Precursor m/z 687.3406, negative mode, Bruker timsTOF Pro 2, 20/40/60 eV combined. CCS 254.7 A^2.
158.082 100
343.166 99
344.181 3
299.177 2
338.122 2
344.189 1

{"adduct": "[2M-H]-", "formula": "C19H24N2O4", "fragments": "343.166 C19H23N2O4-; 158.082 C7H12NO3-", "smiles": "CCn1cc(CC(=O)N(CC(=O)O)C2CCOCC2)c2ccccc21", "name": "2-[2-(1-ethyl-1H-indol-3-yl)-N-(oxan-4-yl)acetamido]acetic acid"}
